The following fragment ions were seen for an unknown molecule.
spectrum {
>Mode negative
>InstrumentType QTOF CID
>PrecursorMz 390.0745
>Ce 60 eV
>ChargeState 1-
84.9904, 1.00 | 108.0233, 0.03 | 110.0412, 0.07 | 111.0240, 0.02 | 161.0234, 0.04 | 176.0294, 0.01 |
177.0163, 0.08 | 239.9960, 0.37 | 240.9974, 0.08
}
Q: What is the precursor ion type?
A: [M-H]-
Q: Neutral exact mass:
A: 391.0814
Q: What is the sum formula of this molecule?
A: C15H16F3N3O4S
Q: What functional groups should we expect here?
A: amide, sulfonamide, benzene ring, trifluoromethyl
Q: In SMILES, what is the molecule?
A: Cn1cccc1C(=O)NCCNS(=O)(=O)c1ccc(OC(F)(F)F)cc1
